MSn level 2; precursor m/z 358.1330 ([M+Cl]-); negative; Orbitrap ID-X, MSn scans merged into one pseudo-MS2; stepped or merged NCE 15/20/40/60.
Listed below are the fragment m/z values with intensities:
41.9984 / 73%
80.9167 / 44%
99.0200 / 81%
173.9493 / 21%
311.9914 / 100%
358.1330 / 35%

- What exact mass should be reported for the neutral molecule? 323.1634
- Give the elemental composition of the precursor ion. C19H21ClN3O2-
- Major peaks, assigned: 99.0200 C3H3N2O2-, 41.9984 CNO-
- What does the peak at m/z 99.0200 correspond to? C3H3N2O2-
- Anyone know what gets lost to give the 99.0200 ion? C16H18ClN
- Key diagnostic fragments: 41.9984 = cyanate
- MolecularFormula: C19H21N3O2
- Rings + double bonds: 11
- Annotated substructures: alcohol; urea; benzene ring; indole
- Deduced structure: Cc1ccccc1NC(=O)NCC(O)c1ccc2c(ccn2C)c1
